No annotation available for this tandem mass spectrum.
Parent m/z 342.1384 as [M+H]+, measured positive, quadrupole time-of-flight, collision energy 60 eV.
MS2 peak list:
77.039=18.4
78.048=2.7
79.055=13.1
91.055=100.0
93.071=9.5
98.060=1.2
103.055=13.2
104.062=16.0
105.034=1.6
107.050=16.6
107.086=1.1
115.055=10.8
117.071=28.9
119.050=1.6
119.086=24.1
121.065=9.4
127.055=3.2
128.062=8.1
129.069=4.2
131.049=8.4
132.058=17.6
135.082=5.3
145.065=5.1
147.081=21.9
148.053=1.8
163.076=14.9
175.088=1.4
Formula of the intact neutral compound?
C16H23NO5S
Annotated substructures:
methoxy, sulfonamide, benzene ring, morpholine
In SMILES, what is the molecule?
CC1(C)Cc2cc(S(=O)(=O)N3CCOC(COC)C3)ccc2O1
